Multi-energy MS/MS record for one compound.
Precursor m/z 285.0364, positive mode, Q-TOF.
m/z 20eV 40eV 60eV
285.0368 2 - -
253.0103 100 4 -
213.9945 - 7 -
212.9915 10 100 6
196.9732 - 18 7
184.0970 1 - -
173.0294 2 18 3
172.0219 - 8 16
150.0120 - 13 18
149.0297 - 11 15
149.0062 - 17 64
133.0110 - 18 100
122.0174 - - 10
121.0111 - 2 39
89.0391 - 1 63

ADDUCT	[M+H]+
FORMULA	C11H12N2O3S2
SMILES	COCc1nc(-c2ccc(S(N)(=O)=O)cc2)cs1
NAME	4-[2-(methoxymethyl)-1,3-thiazol-4-yl]benzene-1-sulfonamide
